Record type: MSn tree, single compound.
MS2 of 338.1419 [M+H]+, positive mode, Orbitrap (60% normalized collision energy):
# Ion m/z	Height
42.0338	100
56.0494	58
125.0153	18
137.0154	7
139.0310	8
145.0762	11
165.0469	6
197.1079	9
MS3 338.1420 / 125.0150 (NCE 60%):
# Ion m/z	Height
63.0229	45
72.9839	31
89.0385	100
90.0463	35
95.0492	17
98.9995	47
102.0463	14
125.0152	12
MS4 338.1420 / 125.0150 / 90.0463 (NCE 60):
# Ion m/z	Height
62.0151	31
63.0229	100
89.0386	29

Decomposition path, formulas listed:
C20H21ClN3+, minus C13H15N3 gives C7H6Cl+, minus Cl gives C7H6+
1. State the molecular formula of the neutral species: C20H20ClN3
2. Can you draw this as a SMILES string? c1n[nH]cc1-c1ccc(C2(c3ccc(Cl)cc3)CCNCC2)cc1
